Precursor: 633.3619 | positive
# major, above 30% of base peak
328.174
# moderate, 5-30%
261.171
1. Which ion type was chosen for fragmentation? [2M+Na]+
2. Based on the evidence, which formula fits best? C15H23N5O2
3. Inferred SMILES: COC1CC(C(N)=O)N(c2cc(N3CCCCC3)ncn2)C1
4. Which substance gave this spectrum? (2S,4S)-4-methoxy-1-[6-(piperidin-1-yl)pyrimidin-4-yl]pyrrolidine-2-carboxamide
5. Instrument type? Bruker timsTOF Pro 2
6. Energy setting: 60 eV
7. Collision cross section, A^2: 245.6
